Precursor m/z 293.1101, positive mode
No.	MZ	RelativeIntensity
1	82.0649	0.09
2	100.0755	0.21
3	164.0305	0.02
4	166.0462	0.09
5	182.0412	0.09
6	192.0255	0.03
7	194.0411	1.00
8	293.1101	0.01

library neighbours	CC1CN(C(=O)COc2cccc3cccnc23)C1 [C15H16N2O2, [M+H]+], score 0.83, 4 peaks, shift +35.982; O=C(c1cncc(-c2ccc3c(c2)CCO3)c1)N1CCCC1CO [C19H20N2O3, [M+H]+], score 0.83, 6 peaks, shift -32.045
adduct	[M+H]+
neutral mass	292.1023
formula	C15H14F2N2O2
smiles	O=C(c1cnc2c(F)ccc(F)c2c1)N1CCCC(O)C1
instrument	Orbitrap ID-X
collision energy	45% (normalized)
